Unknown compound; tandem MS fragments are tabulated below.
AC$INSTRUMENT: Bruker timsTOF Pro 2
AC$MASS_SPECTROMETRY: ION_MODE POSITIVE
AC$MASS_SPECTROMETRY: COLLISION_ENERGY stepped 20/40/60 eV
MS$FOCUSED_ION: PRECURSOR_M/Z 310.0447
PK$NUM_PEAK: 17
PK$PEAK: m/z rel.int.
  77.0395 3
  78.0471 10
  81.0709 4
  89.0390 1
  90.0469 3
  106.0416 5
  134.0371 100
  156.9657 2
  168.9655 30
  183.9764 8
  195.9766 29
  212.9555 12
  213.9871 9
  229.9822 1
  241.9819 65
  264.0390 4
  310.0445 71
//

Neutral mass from [M+H]+: 310.0447 - 1.0073 = 309.0374 Da.
Allowing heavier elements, C14H16BrNO2 fits at +3.2 ppm (RDBE 7).
Diagnostic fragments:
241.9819 C9H9BrNO2+, loss of C5H8
212.9555 C8H6BrO2+, loss of C6H11N
195.9766 C8H7BrN+, loss of C6H10O2
168.9655 C7H6Br+, loss of C7H11NO2
134.0371 C8H6O2+, loss of C6H11BrN
Fragment-to-structure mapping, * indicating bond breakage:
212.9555 *C(C(=O)O)c1ccccc1Br
168.9655 *C(*)c1ccccc1Br
134.0371 *c1ccccc1C(*)C(=O)O
Identified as C(=O)(O)C(c1ccccc1Br)N1CCC2CC2C1 (molecular formula C14H16BrNO2).
